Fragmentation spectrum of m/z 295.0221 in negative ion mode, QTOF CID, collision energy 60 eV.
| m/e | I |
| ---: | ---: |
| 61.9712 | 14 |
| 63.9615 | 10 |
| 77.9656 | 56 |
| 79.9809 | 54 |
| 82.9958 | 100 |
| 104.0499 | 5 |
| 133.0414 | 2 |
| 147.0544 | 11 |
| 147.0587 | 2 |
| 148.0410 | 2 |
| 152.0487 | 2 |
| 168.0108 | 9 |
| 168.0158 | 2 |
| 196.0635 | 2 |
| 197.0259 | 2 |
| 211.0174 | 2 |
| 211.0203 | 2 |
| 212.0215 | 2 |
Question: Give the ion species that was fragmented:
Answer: [M-H]-
Question: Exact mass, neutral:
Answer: 296.0289
Question: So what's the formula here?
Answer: C12H12N2O3S2
Question: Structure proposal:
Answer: Cc1ccc(NC(=O)c2ccsc2)cc1S(N)(=O)=O
